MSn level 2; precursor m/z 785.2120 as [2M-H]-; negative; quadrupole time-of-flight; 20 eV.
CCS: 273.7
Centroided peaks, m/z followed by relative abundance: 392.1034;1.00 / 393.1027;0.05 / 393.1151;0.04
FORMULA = C19H15F4N3O2
RDBE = 12
